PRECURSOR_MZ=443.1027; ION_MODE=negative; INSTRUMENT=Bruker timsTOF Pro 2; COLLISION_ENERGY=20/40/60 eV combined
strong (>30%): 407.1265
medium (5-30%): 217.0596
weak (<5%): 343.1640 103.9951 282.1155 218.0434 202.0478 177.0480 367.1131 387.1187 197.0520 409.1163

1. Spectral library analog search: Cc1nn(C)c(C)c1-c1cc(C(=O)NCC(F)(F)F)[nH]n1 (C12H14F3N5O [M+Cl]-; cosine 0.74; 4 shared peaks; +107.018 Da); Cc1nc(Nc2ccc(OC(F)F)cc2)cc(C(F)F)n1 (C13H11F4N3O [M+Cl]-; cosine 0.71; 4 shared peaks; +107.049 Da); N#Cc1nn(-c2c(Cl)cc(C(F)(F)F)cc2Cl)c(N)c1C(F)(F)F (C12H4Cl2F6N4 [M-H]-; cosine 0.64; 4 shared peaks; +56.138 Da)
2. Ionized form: [M+Cl]-
3. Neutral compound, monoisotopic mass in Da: 408.1331
4. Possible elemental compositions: C23H16N6O2 (-0.4 ppm), C17H23F3N2O4S (+0.6 ppm), C18H24F4N2S2 (+3.9 ppm), C12H24N8O4S2 (-7.1 ppm), C20H17F5N4 (-9.9 ppm); 194 CHNOPSFCl formulas within 10 ppm
5. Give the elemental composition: C17H23F3N2O4S
6. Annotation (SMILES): CC(C)C(O)C1(CNS(=O)(=O)c2ccc(C(=O)NCC(F)(F)F)cc2)CC1
